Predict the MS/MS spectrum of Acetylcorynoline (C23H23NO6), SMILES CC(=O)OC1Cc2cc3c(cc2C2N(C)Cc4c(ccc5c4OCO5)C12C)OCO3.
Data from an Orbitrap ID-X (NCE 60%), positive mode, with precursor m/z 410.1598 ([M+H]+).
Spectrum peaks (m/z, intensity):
peak_mz <- c(135.0439, 145.0648, 160.0757, 162.0551, 176.0708, 189.0784, 190.0864, 202.0863, 203.0858, 231.0809, 233.0967, 246.0681, 261.0914, 274.0633, 289.0869, 304.0742)
I <- c(42, 24, 20, 26, 31, 22, 46, 45, 61, 67, 20, 41, 100, 30, 67, 15)
label <- c("C8H7O2+", "C10H9O+", "C10H10NO+", "C9H8NO2+", "C10H10NO2+", "C11H11NO2+", "C11H12NO2+", "C12H12NO2+", NA, NA, NA, "C17H10O2+", "C18H13O2+", NA, "C19H13O3+", NA)
